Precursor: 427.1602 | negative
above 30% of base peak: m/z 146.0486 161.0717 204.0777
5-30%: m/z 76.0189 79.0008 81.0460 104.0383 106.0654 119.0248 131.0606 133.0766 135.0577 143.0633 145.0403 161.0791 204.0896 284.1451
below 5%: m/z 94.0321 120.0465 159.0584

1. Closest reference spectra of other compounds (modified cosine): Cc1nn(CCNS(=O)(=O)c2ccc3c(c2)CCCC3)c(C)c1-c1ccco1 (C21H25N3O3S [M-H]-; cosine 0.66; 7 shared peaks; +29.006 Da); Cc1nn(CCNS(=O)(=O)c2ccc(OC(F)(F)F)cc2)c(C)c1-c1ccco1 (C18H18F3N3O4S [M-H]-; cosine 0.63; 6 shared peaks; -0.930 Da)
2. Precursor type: [M-H]-
3. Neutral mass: 428.1671
4. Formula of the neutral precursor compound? C19H23F3N4O4
5. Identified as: 2,4-dioxo-1-propyl-N-[3-(2,2,2-trifluoroethoxy)cyclohexyl]-1H,2H,3H,4H-pyrido[2,3-d]pyrimidine-6-carboxamide
6. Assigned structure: CCCn1c(=O)[nH]c(=O)c2cc(C(=O)NC3CCCC(OCC(F)(F)F)C3)cnc21
7. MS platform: Bruker timsTOF Pro 2
8. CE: 60 eV
9. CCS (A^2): 208.1
